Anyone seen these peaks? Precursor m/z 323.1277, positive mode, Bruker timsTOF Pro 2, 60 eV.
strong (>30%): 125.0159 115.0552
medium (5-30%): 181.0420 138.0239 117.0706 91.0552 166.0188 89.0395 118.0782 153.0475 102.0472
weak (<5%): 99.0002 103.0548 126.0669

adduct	[M+H]+
neutral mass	322.1197
precursor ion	C15H20ClN4O2+
fragments	181.0420 C10H10ClO+; 153.0475 C9H10Cl+; 138.0239 C8H7Cl+; 125.0159 C7H6Cl+; 118.0782 C9H10+; 117.0706 C9H9+; 115.0552 C9H7+; 91.0552 C7H7+
diagnostic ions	125.0159 = chlorobenzyl, 91.0552 = benzyl/tropylium
formula	C15H19ClN4O2
rdbe	8
groups	amide; benzene ring; aryl chloride
smiles	CC(C)c1ccc(C(=O)NCCCc2nc(=O)[nH][nH]2)cc1Cl
